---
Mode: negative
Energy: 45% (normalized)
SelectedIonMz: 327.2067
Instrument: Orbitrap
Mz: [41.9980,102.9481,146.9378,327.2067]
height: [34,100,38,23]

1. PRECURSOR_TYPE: [M-H]-
2. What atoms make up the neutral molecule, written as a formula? C20H28N2O2
3. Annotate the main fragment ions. 41.9980 CNO-
4. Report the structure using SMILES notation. c1(CN2CC(C(=O)NC3CCCCCC3)CC2=O)ccc(C)cc1
